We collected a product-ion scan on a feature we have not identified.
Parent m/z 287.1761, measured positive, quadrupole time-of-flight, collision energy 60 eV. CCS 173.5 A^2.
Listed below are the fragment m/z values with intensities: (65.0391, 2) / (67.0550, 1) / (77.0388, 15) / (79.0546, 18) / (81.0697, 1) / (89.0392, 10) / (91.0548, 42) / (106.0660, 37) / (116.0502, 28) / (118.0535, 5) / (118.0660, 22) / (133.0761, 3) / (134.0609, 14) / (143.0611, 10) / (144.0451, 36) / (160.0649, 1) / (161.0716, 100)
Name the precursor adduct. [M+H]+. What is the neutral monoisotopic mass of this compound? 286.1681. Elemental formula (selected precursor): C17H23N2O2+. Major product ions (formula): 161.0716 C9H9N2O+; 144.0451 C9H6NO+; 143.0611 C9H7N2+; 133.0761 C8H9N2+; 118.0535 C7H6N2+; 79.0546 C6H7+; 77.0388 C6H5+. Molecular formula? C17H22N2O2. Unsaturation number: 8. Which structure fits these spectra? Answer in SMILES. Cc1ccc2ncn(CC(O)CC3CCCC3)c(=O)c2c1.
